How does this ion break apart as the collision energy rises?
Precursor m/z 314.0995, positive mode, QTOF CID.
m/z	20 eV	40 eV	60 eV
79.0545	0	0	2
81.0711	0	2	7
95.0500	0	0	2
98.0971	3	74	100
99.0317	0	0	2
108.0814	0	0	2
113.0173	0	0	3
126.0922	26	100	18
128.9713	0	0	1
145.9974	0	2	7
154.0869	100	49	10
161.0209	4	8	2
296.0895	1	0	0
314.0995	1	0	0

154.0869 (C8H12NO2+) is most intense at low collision energy but is overtaken by 98.0971 (C6H12N+) at high collision energy.
1. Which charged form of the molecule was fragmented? [M+H]+
2. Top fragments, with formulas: 154.0869 C8H12NO2+; 126.0922 C7H12NO+; 98.0971 C6H12N+
3. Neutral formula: C13H19N3O2S2
4. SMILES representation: CSc1sc(NC(=O)CN2CCCCCC2=O)nc1C
